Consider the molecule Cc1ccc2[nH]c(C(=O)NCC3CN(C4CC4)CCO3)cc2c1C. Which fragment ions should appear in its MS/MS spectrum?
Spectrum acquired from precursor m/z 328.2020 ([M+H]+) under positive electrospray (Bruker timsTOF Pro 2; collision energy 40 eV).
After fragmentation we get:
117.0703 12
128.1075 6
138.0918 2
140.1072 4
144.0813 19
146.0967 3
172.0762 100
183.1133 2
Ion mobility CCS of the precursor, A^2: 192.5
